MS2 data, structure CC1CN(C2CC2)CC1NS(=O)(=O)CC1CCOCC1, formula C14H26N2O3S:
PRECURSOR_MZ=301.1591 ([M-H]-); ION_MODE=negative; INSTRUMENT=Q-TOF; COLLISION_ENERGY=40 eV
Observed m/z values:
63.9627:326 O2S-
64.9721:158 HO2S-
77.9780:44 CH2O2S-
91.9934:67 C2H4O2S-
111.0918:64 C6H11N2-
119.0044:45 C3H5NO2S-
135.0380:49 C4H9NO2S-
163.0443:1000 C6H11O3S-
172.0410:52
175.0515:59
175.0556:108
178.0529:113
202.0789:37 C8H14N2O2S-
203.0523:38
203.0840:77
215.0879:46 C9H15N2O2S-
218.0820:37
218.0880:54 C9H16NO3S-
273.1294:378 C12H21N2O3S-
301.1588:116 C14H25N2O3S-
Ion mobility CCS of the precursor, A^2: 176.0
